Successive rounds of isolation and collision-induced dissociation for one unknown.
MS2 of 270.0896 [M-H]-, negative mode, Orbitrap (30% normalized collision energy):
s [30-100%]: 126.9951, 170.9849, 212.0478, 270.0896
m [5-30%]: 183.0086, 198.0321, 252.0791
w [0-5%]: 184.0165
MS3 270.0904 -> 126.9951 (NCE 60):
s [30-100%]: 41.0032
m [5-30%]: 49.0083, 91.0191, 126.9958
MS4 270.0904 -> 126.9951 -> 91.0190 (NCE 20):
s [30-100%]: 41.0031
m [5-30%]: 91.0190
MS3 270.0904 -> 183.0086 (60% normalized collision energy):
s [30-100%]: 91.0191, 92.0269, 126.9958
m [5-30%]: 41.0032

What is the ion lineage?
C13H17ClNO3- -(C7H13NO2)-> C6H4ClO- -(ClH)-> C6H3O-
FORMULA	C13H18ClNO3
SMILES	CCN(CC(C)(C)O)C(=O)c1cc(Cl)ccc1O
